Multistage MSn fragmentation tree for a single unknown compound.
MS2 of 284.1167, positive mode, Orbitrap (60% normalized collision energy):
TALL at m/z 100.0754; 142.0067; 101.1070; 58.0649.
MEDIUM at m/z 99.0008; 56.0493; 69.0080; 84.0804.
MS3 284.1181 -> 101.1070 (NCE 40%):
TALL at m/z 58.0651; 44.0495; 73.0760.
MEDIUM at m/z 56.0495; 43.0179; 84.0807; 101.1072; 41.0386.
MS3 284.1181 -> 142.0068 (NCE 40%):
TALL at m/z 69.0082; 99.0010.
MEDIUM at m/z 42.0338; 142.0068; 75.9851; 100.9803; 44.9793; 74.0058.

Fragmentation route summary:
C11H18N5O2S+ -(C6H5N3O2S)-> C5H13N2+
C11H18N5O2S+ -(C7H14N2O)-> C4H4N3OS+
ADDUCT	[M+H]+
FORMULA	C11H17N5O2S
SMILES	O=C(Nc1nnc(C)s1)N1CCCN(C(C)=O)CC1
